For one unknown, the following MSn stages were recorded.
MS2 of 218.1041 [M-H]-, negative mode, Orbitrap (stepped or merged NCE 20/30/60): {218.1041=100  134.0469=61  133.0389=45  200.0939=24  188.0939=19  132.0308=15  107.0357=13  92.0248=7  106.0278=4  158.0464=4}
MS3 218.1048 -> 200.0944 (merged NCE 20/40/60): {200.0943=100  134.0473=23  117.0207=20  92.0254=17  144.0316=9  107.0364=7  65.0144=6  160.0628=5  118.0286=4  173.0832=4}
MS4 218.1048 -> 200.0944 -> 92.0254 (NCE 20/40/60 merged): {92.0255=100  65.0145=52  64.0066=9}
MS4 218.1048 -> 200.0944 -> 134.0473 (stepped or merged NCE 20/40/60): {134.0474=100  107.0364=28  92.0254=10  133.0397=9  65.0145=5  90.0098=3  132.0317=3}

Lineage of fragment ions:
C10H12N5O- -(H2O)-> C10H10N5- -(C5H6)-> C5H4N5-
What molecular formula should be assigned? C10H13N5O
Elucidated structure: CC(=CCNc1ncnc2nc[nH]c12)CO
What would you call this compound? trans-Zeatin
In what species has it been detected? Zea mays, Solanum lycopersicum, among others
